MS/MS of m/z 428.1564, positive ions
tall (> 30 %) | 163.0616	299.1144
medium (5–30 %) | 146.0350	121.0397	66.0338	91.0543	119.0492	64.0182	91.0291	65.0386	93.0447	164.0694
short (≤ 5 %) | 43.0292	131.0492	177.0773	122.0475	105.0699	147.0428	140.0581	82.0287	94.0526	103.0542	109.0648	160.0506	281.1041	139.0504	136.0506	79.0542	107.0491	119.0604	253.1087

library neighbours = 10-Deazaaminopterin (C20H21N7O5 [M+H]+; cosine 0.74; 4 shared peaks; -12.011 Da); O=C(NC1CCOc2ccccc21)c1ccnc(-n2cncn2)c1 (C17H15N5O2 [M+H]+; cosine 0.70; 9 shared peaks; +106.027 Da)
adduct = [M+H]+
formula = C20H21N5O6
rdbe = 13
class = Amino acids, peptides, and analogues
smiles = Nc1nc(=O)c2c(CCc3ccc(C(=O)NC(CCC(=O)O)C(=O)O)cc3)c[nH]c2[nH]1
instrument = Orbitrap ID-X, MSn scans merged into one pseudo-MS2
collision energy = stepped or merged NCE 20/30/40/60
